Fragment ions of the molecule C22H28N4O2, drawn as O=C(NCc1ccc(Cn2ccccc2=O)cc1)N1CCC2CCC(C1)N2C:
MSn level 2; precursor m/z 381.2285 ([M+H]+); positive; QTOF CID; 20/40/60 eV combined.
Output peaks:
high: 141.1391 [C8H17N2+], 167.1184 [C9H15N2O+], 381.2291 [C22H29N4O2+]. mid: 99.0557 [C4H7N2O+], 110.0968 [C7H12N+], 111.0559 [C5H7N2O+], 113.0715 [C5H9N2O+], 125.0714, 198.0919 [C13H12NO+], 286.1918 [C17H24N3O+]. low: 81.0704 [C6H9+], 98.0970 [C6H12N+], 113.1076 [C6H13N2+], 139.1233 [C8H15N2+], 146.0610 [C9H8NO+], 152.0951 [C8H12N2O+].
CCS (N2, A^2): 182.0
